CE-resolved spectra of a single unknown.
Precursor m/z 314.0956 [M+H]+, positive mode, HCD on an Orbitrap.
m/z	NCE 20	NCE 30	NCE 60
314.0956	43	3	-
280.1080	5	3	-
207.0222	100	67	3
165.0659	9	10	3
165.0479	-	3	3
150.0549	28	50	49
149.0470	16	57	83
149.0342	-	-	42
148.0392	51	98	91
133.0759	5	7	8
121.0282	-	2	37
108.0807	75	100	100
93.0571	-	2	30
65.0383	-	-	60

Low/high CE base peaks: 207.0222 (C9H7N2O2S+) / 108.0807 (C7H10N+).
fragments	207.0222 C9H7N2O2S+, 165.0659 C8H9N2O2+, 150.0549 C8H8NO2+, 149.0470 C8H7NO2+, 149.0342 C7H5N2O2+, 148.0392 C8H6NO2+, 121.0282 C7H5O2+, 108.0807 C7H10N+
formula	C16H15N3O2S
smiles	Cc1cccc(NC(=S)NN=Cc2ccc3c(c2)OCO3)c1
